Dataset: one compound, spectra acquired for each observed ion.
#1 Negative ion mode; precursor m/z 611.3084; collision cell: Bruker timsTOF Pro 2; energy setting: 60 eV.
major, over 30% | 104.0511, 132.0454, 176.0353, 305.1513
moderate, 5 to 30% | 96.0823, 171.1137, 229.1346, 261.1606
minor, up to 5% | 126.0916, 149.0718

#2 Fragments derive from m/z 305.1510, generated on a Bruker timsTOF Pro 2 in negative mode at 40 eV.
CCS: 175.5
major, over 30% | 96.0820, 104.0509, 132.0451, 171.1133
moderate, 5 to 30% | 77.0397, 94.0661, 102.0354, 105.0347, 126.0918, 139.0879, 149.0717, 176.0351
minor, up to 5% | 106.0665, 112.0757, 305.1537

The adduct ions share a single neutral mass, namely 306.1578 from 611.3084 as [2M-H]-; 306.1583 from 305.1510 as [M-H]-.
formula: C16H22N2O4
fragments: from the [2M-H]- precursor, 305.1513 C16H21N2O4-, 176.0353 C9H6NO3-, 132.0454 C8H6NO-, 104.0511 C7H6N-, 96.0823 C6H10N-
smiles: COC1CCC(C)N(C(=O)NCc2cccc(C(=O)O)c2)C1
